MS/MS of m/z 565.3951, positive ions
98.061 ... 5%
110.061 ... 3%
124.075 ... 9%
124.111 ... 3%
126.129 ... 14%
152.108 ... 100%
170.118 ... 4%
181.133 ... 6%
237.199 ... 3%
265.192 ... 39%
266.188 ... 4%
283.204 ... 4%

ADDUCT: [2M+H]+
NEUTRAL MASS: 282.1943
FORMULA: C15H26N2O3
SMILES: CC(C)C(CNC(=O)N1CCC(C2CC2)CC1)C(=O)O
INSTRUMENT: Bruker timsTOF Pro 2
COLLISION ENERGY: 60 eV
CCS: 237.7
